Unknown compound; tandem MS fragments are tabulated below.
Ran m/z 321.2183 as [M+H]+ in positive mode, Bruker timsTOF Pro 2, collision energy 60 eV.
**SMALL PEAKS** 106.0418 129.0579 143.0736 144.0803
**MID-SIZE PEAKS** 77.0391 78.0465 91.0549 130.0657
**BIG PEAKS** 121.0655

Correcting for [M+H]+, the parent compound comes out at 321.2183 - 1.0073 = 320.2110 Da.
15 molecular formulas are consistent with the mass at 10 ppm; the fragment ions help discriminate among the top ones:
C18H28N2O3 +3.2 ppm, 98%
C16H25FN6 -4.5 ppm, 36%
C11H25FN8O2 +8.0 ppm, 14%
C23H28O -9.3 ppm, 91%
Discriminating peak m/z 130.0657: C18H28N2O3 explains as C9H8N+; C23H28O has no candidate.
Since C18H28N2O3 explains more fragment intensity than any rival, it was chosen (+3.2 ppm, RDBE 6).
The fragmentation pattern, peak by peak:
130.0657 C9H8N+, loss of C9H21NO3
129.0579 C9H7N+, loss of C9H22NO3
121.0655 C8H9O+, loss of C10H20N2O2; methoxybenzyl
106.0418 C7H6O+, loss of C11H23N2O2
91.0549 C7H7+, loss of C11H22N2O3; benzyl/tropylium
78.0465 C6H6+, loss of C12H23N2O3
77.0391 C6H5+, loss of C12H24N2O3; phenyl
Pretty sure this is CCC1(C)COCCN1CC(=O)N(C)Cc1ccc(OC)cc1 - formula checks out as C18H28N2O3.
